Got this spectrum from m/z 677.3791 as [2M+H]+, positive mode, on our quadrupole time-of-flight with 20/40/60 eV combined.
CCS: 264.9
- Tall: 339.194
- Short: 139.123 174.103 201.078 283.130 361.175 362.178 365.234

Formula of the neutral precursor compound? C18H22N6O
Assigned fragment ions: 339.194 C18H23N6O+; 283.130 C14H15N6O+
Groups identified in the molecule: amide, benzene ring, pyrazole
Q: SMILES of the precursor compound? Cc1c(C(=O)Nc2cccc(-c3nncn3C)c2)cnn1CC(C)C
